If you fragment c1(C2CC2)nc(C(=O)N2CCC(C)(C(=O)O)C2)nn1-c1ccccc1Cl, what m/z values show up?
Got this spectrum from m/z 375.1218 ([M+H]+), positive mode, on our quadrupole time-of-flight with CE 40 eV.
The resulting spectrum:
# abundant, above 30% of base peak
246.044 [C12H9ClN3O+]
# less abundant, 5-30%
329.119 [C17H18ClN4O+] / 264.055 / 151.006
# low abundance, below 5%
375.123 [C18H20ClN4O3+] / 179.001 / 139.006
CCS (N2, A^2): 189.4
